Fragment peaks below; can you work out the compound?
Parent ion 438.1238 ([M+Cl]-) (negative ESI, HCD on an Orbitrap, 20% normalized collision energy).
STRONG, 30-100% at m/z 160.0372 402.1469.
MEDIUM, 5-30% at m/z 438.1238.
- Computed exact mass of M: 403.1541
- Assign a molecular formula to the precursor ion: C18H24ClF3N3O2S-
- Fragment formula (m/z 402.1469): C18H23F3N3O2S-
- Best-fit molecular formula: C18H24F3N3O2S
- Degrees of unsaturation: 7
- Structural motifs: tertiary amine, urea, thioether, benzene ring, morpholine, trifluoromethyl
- Connectivity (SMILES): O=C(NCC1(N2CCOCC2)CCSCC1)Nc1ccccc1C(F)(F)F
